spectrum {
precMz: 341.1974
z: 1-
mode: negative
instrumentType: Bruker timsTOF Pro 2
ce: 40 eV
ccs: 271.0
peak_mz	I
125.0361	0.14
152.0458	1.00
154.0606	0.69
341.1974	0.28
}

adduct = [M-H]-
formula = C19H26N4O2
groups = tertiary amine; aniline nitrogen; benzene ring; piperidine; pyrimidine
smiles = C1CCN(Cc2ccccc2)C(CN(C)c2cc(=O)n(C)c(=O)[nH]2)C1
name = 6-({[(2R)-1-benzylpiperidin-2-yl]methyl}(methyl)amino)-3-methyl-1,2,3,4-tetrahydropyrimidine-2,4-dione
